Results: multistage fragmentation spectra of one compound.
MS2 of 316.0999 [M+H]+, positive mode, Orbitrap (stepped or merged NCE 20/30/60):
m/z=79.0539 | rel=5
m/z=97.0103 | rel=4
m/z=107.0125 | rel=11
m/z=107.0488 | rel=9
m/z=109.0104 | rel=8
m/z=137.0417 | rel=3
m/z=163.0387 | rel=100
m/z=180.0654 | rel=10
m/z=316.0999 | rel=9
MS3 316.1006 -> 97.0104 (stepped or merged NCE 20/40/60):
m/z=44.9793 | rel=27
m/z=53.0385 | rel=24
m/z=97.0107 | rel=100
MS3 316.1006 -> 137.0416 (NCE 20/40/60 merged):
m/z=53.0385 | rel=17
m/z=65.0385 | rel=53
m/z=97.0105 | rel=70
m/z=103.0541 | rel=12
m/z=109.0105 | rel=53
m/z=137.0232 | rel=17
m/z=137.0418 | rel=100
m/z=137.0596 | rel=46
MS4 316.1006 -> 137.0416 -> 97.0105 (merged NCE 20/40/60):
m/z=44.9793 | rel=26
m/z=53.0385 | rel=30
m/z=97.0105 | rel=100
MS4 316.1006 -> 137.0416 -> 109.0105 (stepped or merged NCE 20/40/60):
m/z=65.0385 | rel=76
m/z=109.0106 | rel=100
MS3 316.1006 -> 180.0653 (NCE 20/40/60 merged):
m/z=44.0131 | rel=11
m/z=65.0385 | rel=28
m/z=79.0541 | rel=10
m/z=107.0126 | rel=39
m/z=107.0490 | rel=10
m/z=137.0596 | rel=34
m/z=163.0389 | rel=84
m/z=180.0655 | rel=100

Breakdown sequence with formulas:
C17H18NO3S+ -(C12H13NO3)-> C5H5S+
C17H18NO3S+ -(C9H9NO3)-> C8H9S+ -(C3H4)-> C5H5S+
C17H18NO3S+ -(C9H9NO3)-> C8H9S+ -(C2H4)-> C6H5S+
C17H18NO3S+ -(C8H8S)-> C9H10NO3+
Question: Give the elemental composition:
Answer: C17H17NO3S
Question: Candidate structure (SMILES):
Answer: O=C(NCC1(c2ccsc2)CC1)c1cccc2c1OCCO2
